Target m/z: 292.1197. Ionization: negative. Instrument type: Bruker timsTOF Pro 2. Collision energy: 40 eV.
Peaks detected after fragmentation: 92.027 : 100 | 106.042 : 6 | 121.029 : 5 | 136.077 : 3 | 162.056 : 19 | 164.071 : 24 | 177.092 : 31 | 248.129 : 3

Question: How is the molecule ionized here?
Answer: [M-H]-
Question: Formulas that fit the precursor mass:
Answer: C15H19NO5 (+2.2 ppm), C9H20N5O4P (+5.8 ppm), C14H20N3O2P (-8.0 ppm), C6H18F3N7OS (+8.2 ppm), C12H23NO5S (-9.3 ppm); 22 CHNOPSFCl formulas within 10 ppm
Question: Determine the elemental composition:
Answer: C15H19NO5
Question: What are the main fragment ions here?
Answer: 177.092 C11H13O2-, 164.071 C9H10NO2-, 92.027 C6H4O-
Question: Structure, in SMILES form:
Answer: CC(NC(=O)c1cccc(OCC2CCCO2)c1)C(=O)O
